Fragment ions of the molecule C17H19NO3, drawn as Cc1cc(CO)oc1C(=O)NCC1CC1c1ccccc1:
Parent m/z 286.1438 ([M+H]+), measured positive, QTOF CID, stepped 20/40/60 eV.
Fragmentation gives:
strong (>30%): 139.039
medium (5-30%): 83.050 91.055 116.062 131.086
weak (<5%): 115.055 129.070 168.066 286.144
